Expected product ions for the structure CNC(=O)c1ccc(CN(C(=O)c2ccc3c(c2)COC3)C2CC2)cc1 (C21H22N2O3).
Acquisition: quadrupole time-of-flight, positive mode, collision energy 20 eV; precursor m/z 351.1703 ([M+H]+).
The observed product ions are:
119.050 5 = C8H7O+, 147.045 100 = C9H7O2+, 148.076 7 = C9H10NO+, 174.092 7 = C11H12NO+, 320.129 5 = C20H18NO3+, 351.171 8 = C21H23N2O3+
